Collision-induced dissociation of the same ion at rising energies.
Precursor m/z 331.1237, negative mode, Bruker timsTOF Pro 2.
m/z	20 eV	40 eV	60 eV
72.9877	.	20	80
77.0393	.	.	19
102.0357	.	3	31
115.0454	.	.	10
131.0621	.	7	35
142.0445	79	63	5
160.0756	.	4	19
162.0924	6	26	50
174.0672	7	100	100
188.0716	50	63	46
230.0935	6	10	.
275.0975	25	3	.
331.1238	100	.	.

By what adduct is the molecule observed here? [M-H]-
Which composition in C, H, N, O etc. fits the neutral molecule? C16H20N4O2S
Any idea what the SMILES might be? CCC(=O)NC(C(=O)Nc1nnc(C(C)C)s1)c1ccccc1
What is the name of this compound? N-[phenyl({[5-(propan-2-yl)-1,3,4-thiadiazol-2-yl]carbamoyl})methyl]propanamide
